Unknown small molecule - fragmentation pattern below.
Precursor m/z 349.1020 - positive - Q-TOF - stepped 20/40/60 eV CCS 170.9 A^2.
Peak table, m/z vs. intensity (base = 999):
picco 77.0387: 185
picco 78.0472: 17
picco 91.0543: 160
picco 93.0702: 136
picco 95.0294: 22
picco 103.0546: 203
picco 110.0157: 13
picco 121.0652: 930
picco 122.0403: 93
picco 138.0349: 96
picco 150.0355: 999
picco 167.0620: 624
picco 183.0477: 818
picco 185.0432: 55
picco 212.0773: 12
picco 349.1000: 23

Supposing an [M+H]+ ion, M works out to 349.1020 - 1.0073 = 348.0947 Da.
Of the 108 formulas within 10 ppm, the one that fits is C17H17FN2O3S (+1.0 ppm, RDBE 10).
The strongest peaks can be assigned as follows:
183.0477 C9H11O2S+, loss of C8H7FN2O
167.0620 C8H8FN2O+, loss of C9H10O2S
150.0355 C8H5FNO+, loss of C9H13NO2S
138.0349 C7H5FNO+, loss of C10H13NO2S
122.0403 C7H5FN+, loss of C10H13NO3S
103.0546 C8H7+, loss of C9H11FN2O3S
91.0543 C7H7+, loss of C10H11FN2O3S; benzyl/tropylium
77.0387 C6H5+, loss of C11H13FN2O3S; phenyl
Cleaved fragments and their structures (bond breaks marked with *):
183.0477 *C(C)c1ccc(S(C)(=O)=O)cc1
167.0620 *NCc1nc2ccc(F)cc2o1
150.0355 *Cc1nc2ccc(F)cc2o1
138.0349 *c1nc2ccc(F)cc2o1
Best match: [(6-fluoro-1,3-benzoxazol-2-yl)methyl][1-(4-methanesulfonylphenyl)ethyl]amine (C17H17FN2O3S), SMILES CC(NCc1nc2ccc(F)cc2o1)c1ccc(S(C)(=O)=O)cc1
